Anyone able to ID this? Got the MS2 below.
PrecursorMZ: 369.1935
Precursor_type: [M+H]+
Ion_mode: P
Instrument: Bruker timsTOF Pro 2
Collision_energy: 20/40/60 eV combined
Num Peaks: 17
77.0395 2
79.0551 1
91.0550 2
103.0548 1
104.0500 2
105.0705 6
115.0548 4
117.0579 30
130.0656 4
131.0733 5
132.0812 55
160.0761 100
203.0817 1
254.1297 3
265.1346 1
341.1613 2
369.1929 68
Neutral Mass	368.1848
Precursor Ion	C20H25N4O3+
Formula	C20H24N4O3
Rdbe	11
Groups	amide, methoxy, pyridine, pyrrolidine
Smiles	C(OC)c1nnc(C23CCC2CCN3C(=O)c2ccc(C3CC3)nc2C)o1
